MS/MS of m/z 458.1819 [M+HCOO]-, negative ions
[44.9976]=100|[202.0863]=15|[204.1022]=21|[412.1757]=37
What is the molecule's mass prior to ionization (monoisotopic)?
413.1838
Candidate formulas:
C23H27NO6 (-0.3 ppm), C14H29F2N7OS2 (-1.5 ppm), C17H28F4N3O2P (-4.4 ppm); 48 CHNOPSFCl formulas within 5 ppm
Candidate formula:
C23H27NO6
RDB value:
11
Inferred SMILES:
COc1ccccc1C1(C(=O)NCCC(O)c2ccc3c(c2)OCO3)CCOCC1
Which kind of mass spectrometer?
Orbitrap ID-X
Which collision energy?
NCE 20
